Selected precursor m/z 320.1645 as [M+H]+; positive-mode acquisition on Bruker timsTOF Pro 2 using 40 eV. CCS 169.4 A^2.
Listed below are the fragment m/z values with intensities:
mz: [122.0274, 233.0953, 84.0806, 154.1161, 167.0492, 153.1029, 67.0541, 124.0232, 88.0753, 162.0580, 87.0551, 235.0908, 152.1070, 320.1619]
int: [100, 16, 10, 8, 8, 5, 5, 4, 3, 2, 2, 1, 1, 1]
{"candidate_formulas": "C11H19F2N7O2 (+1.2 ppm), C13H25N3O4S (+2.0 ppm), C16H21F4NO (+4.1 ppm), C11H22FN7OS (-5.7 ppm); 30 CHNOPSFCl formulas within 10 ppm", "formula": "C13H25N3O4S", "precursor_ion": "C13H26N3O4S+", "smiles": "CN(CC(=O)NC1CCCC1N1CCC(O)C1)S(C)(=O)=O"}
